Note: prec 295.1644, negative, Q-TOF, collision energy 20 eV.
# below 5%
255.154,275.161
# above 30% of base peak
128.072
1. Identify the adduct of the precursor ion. [M-H]-
2. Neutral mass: 296.1712
3. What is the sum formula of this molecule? C13H23F3N2O2
4. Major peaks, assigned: 128.072 C6H10NO2-
5. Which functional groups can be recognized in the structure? alcohol, urea, trifluoromethyl
6. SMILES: CC(C)C(CO)NC(=O)NC(C1CCCC1)C(F)(F)F
